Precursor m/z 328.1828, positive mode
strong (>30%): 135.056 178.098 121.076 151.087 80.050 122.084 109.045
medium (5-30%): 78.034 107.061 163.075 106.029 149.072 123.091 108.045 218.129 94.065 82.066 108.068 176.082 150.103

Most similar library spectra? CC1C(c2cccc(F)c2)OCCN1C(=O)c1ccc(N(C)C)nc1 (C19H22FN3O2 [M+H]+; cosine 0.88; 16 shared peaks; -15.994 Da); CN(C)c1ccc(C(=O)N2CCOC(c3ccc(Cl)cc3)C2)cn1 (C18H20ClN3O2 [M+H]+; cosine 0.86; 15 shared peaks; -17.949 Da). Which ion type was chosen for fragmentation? [M+H]+. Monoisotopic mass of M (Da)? 327.1747. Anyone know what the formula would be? C19H22FN3O. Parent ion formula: C19H23FN3O+. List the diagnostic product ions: 109.045 = fluorobenzyl. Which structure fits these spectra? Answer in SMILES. CN(C)c1ccc(C(=O)N2CCC(Cc3ccc(F)cc3)C2)cn1. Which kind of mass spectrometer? Bruker timsTOF Pro 2. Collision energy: 60 eV. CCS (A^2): 178.8.
